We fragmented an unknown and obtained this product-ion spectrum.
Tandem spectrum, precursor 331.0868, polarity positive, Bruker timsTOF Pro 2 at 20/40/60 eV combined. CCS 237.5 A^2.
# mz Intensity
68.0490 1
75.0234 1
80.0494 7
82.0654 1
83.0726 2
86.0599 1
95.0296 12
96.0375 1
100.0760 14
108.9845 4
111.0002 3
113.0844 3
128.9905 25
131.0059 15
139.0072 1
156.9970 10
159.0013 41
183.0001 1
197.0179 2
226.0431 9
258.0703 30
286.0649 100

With [M+H]+ as the ion type, we get M = 331.0868 - 1.0073 = 330.0795.
Searched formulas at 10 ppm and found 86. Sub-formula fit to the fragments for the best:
C10H17F2N2O6P +0.9 ppm, 90%
C9H13F3N4O6 +2.4 ppm, 94%
C7H15F5N4O3S +3.1 ppm, 80%
C14H16ClFN2O4 +3.8 ppm, 95%
C13H16FN2O5P +4.4 ppm, 95%
Tied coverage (C14H16ClFN2O4 / C13H16FN2O5P). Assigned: C14H16ClFN2O4 | +3.8 ppm | RDBE 7
The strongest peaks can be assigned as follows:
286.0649 C13H14ClFNO3+, loss of formamide (or NH3 + CO) (CH3NO)
258.0703 C12H14ClFNO2+, loss of C2H3NO2
159.0013 C7H5ClFO+, loss of C7H12N2O3
131.0059 C6H5ClF+, loss of C8H12N2O4
128.9905 C6H3ClF+, loss of C8H14N2O4
100.0760 C5H10NO+, loss of C9H7ClFNO3
95.0296 C6H4F+, loss of C8H13ClN2O4
Cleavage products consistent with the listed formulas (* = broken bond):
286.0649 *C1CC(OC)CN1C(=O)COc1ccc(F)c(Cl)c1
258.0703 *C1CC(*)N(C(=O)COc2ccc(F)c(Cl)c2)C1
159.0013 *COc1ccc(F)c(Cl)c1
131.0059 *c1ccc(F)c(Cl)c1
Output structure c1(OCC(=O)N2CC(OC)CC2C(N)=O)ccc(F)c(Cl)c1, formula C14H16ClFN2O4.
Stereoisomers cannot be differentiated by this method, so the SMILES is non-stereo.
